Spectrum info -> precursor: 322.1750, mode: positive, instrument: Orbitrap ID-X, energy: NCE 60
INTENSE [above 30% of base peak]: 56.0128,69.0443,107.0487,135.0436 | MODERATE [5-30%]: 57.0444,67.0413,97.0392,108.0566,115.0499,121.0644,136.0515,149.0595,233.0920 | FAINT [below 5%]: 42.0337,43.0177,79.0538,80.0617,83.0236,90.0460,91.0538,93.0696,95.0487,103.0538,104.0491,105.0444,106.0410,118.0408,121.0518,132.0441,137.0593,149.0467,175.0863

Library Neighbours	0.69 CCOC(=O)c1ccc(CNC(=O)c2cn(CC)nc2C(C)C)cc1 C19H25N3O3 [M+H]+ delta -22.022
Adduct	[M+H]+
Formula	C16H23N3O4
Fragments	149.0595 C9H9O2+; 135.0436 C8H7O2+; 115.0499 C4H7N2O2+; 107.0487 C7H7O+; 97.0392 C4H5N2O+; 69.0443 C3H5N2+; 67.0413 C4H5N+; 57.0444 C2H5N2+
Rdbe	7
Smiles	COc1cc(CNC(C)(C)CO)ccc1OCc1nc(C)no1
